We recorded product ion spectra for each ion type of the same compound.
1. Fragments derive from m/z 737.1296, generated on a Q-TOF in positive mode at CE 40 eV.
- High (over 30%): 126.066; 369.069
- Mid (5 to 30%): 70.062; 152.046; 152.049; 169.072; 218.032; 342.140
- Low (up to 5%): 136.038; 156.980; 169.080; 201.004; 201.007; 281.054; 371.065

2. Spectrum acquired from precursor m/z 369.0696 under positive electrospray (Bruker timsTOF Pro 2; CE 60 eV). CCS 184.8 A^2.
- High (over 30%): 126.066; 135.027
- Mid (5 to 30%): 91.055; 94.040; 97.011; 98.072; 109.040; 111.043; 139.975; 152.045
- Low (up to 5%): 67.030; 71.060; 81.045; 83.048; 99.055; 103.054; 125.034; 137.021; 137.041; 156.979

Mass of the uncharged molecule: 368.0612 from 737.1296 as [2M+H]+; 368.0623 from 369.0696 as [M+H]+.
{"formula": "C14H16N4O4S2", "fragments": "from the [M+H]+ precursor, 152.045 C6H6N3O2+; 135.027 C8H7S+; 126.066 C5H8N3O+; 109.040 C5H5N2O+; 98.072 C4H8N3+", "smiles": "CC1CC(NC(=O)Nc2nccn(C)c2=O)c2ccsc2S1(=O)=O"}
